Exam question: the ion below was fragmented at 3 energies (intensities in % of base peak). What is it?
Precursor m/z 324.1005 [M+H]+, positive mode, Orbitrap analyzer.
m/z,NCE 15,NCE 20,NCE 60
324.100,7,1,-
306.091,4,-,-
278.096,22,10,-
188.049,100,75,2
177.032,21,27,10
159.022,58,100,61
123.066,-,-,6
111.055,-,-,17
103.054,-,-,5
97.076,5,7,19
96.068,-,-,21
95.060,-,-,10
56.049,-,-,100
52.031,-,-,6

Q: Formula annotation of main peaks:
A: 278.096 C13H16N3O2S+; 188.049 C6H10N3O2S+; 159.022 C5H7N2O2S+; 97.076 C5H9N2+; 96.068 C5H8N2+
Q: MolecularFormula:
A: C14H17N3O4S
Q: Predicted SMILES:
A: Cc1c(S(=O)(=O)NCC(C(=O)O)c2ccccc2)cnn1C
